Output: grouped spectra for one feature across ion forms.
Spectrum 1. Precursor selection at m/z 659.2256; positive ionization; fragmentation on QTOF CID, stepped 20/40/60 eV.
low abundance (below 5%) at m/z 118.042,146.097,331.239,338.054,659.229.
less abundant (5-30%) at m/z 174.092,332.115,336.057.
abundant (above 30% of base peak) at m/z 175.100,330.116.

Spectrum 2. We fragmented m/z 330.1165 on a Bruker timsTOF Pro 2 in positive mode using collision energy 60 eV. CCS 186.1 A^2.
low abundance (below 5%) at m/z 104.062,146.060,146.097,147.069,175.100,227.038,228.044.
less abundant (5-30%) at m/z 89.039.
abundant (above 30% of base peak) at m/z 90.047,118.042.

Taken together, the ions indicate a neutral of 329.1092 from 659.2256 as [2M+H]+, 329.1092 from 330.1165 as [M+H]+.
Formula: C18H19NO3S
Fragments: from the [M+H]+ precursor, 175.100 C11H13NO+; 118.042 C8H6O+; 90.047 C7H6+; 89.039 C7H5+
Smiles: Cc1ccc(S(=O)(=O)Cc2ccc(C(=O)N3CCC3)cc2)cc1
